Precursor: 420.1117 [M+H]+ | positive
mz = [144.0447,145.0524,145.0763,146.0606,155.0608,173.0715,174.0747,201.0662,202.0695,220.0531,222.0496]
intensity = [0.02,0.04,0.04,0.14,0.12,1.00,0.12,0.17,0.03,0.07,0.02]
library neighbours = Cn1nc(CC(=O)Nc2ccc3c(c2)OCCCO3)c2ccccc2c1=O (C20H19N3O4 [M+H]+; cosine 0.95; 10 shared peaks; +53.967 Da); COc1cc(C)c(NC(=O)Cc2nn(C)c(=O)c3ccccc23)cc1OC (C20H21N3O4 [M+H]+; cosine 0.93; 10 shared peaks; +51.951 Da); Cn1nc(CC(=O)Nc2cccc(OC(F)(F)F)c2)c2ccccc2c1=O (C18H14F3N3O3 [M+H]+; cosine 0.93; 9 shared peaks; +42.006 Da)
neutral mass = 419.1037
formula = C23H18ClN3O3
fragments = 220.0531 C12H11ClNO+, 201.0662 C11H9N2O2+, 173.0715 C10H9N2O+, 155.0608 C10H7N2+, 145.0763 C9H9N2+
smiles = Cn1nc(CC(=O)Nc2ccc(Oc3ccccc3Cl)cc2)c2ccccc2c1=O
instrument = Bruker timsTOF Pro 2
collision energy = 40 eV
ccs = 201.6
